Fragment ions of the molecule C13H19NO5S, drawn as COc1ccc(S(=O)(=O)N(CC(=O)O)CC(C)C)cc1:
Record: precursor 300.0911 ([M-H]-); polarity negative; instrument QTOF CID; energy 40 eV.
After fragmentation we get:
strong (>30%): 107.0512 [C7H7O-] 171.0125 [C7H7O3S-]
medium (5-30%): 63.9636 [O2S-] 92.0274 [C6H4O-] 108.0223 155.9889 [C6H4O3S-] 184.0078 [C7H6NO3S-] 242.0854 [C11H16NO3S-]
CCS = 171.7
